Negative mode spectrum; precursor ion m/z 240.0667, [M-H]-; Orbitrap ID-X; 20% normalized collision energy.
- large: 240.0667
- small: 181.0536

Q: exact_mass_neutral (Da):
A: 241.0739
Q: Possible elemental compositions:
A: C14H11NO3 (+0.3 ppm), C7H11N7OS (-2.5 ppm), C11H12FNO4 (-4.4 ppm); 11 CHNOPSFCl formulas within 5 ppm
Q: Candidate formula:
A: C14H11NO3
Q: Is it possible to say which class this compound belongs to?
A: Organoheterocyclic compounds > Indoles and derivatives
Q: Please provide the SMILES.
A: COC(=O)c1cc(O)c2[nH]c3ccccc3c2c1
Q: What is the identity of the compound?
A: Clausine E
Q: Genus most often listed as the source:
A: Clausena
